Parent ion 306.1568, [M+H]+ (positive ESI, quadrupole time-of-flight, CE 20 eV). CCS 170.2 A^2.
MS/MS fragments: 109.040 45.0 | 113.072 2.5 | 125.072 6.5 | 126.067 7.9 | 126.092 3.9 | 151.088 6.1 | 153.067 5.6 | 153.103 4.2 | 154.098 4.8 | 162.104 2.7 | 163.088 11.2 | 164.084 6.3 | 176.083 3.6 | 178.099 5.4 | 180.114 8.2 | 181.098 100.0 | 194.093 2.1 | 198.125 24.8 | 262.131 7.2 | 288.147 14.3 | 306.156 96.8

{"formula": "C14H19N5O3", "smiles": "CCn1cc(OC2COCC2NC(=O)c2n[nH]cc2C)cn1", "name": "N-[(3S,4S)-4-[(1-ethyl-1H-pyrazol-4-yl)oxy]oxolan-3-yl]-4-methyl-1H-pyrazole-3-carboxamide"}
